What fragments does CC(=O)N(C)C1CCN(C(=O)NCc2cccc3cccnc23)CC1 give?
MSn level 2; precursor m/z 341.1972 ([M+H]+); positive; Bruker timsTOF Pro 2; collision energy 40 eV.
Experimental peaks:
    mz:84.0812 ab:9 <C5H10N+>
    mz:142.0660 ab:100 <C10H8N+>
    mz:157.1342 ab:7 <C8H17N2O+>
    mz:185.0717 ab:8 <C11H9N2O+>
